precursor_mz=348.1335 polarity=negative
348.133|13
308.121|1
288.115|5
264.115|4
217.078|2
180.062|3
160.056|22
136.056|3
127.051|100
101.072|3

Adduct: [M-H]-
Candidate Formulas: C13H24N3O6P (+1.4 ppm), C15H19F4N3O2 (-1.6 ppm), C12H23N5O5S (-3.5 ppm), C10H17F2N9O3 (-4.2 ppm); 33 CHNOPSFCl formulas within 5 ppm
Formula: C15H19F4N3O2
Fragments: 288.115 C15H15FN3O2-, 264.115 C13H15FN3O2-, 160.056 C10H7FN-, 127.051 C5H7N2O2-, 101.072 C4H9N2O-
Rdbe: 6
Smiles: CCNC(=O)CNC(=O)C(NCC(F)(F)F)c1ccc(F)cc1C
Instrument: Orbitrap ID-X
Collision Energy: 20% (normalized)
